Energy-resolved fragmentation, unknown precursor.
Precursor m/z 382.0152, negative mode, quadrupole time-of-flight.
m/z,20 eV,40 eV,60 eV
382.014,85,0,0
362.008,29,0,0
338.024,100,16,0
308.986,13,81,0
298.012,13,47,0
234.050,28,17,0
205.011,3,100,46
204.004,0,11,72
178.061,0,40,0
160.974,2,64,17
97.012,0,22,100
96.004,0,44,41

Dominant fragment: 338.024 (C11H11F3N3O2S2-) at low energy, 97.012 (C5H5S-) at high energy.
Adduct	[M-H]-
Fragments	362.008 C12H10F2N3O4S2-, 338.024 C11H11F3N3O2S2-, 178.061 C6H7F3N3-, 160.974 C5H5O2S2-, 97.012 C5H5S-
Formula	C12H12F3N3O4S2
Smiles	CCn1ncc(NS(=O)(=O)c2cc(C(=O)O)sc2C)c1C(F)(F)F
